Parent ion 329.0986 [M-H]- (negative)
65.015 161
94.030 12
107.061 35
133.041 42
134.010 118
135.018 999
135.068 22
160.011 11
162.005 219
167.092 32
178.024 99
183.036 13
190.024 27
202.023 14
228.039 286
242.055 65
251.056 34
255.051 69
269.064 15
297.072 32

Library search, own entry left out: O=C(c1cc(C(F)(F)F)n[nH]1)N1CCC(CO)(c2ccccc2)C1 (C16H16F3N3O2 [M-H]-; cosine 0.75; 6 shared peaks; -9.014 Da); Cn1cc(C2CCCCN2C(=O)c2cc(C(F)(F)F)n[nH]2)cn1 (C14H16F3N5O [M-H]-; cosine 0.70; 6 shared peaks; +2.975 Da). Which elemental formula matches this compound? C12H13F3N6O2. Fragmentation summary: 242.055 C10H7F3N3O-, 228.039 C9H5F3N3O-, 178.024 C5H3F3N3O-, 135.018 C4H2F3N2-, 65.015 C3HN2-. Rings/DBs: 8. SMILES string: COC1CN(C(=O)c2cc(C(F)(F)F)n[nH]2)CC1c1c[nH]nn1. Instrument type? Bruker timsTOF Pro 2. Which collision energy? 40 eV. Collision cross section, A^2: 168.1.
